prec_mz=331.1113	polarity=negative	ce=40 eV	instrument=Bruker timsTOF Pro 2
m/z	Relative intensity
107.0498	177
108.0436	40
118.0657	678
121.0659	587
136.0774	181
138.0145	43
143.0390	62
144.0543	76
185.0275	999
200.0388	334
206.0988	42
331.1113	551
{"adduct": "[M-H]-", "formula": "C17H20N2O3S", "smiles": "COCc1cccc(S(=O)(=O)NCC2(c3ccccn3)CC2)c1", "name": "3-(methoxymethyl)-N-{[1-(pyridin-2-yl)cyclopropyl]methyl}benzene-1-sulfonamide"}
